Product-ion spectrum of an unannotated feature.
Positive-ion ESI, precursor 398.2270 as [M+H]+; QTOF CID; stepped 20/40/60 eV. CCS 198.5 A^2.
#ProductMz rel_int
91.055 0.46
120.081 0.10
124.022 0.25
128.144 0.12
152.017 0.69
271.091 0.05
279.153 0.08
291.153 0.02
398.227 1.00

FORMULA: C23H31N3OS
SMILES: CC(C)C1CCCN(C(=O)C2CN(Cc3ccccc3)CC2c2nccs2)C1
